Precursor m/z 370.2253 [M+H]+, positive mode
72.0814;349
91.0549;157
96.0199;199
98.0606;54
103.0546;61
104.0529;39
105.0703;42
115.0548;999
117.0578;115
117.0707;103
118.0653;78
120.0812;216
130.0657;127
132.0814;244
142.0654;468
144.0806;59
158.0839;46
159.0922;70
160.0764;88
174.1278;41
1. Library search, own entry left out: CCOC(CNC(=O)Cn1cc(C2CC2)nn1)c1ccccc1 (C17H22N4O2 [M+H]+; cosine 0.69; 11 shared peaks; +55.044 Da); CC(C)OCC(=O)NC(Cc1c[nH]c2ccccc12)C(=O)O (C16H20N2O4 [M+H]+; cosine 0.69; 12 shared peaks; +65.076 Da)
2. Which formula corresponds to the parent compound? C20H27N5O2
3. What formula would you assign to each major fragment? 142.0654 C10H8N+, 115.0548 C9H7+, 72.0814 C4H10N+
4. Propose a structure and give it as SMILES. c1ccccc1CC(NC(=O)c1cn(C(C)(C)C)nn1)C(=O)N1CCCC1
5. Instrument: Bruker timsTOF Pro 2
6. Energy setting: 60 eV
